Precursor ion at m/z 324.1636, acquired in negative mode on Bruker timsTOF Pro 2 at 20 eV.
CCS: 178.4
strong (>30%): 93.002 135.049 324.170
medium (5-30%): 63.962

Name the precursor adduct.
[M-H]-
How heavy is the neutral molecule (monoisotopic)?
325.1712
Candidate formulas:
C17H27NO3S (-0.9 ppm), C18H20FN5 (+1.9 ppm), C14H29Cl2N3O (+6.5 ppm); 26 CHNOPSFCl formulas within 10 ppm
Proposed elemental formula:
C17H27NO3S
Note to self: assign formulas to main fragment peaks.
135.049 C5H11O2S-; 93.002 C2H5O2S-; 63.962 O2S-
How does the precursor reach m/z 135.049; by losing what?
C12H15NO
Functional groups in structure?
amide; sulfone; benzene ring
Connectivity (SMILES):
Cc1ccccc1C(C)(C)CNC(=O)C(C)S(=O)(=O)C(C)C
